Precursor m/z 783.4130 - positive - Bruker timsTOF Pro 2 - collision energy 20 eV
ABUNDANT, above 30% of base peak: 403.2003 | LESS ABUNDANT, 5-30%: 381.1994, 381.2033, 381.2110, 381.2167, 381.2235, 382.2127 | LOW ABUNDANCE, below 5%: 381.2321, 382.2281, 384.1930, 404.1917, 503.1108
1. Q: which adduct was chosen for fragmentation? [2M+Na]+
2. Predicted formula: C23H28N2O3
3. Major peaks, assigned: 403.2003 C23H28N2NaO3+
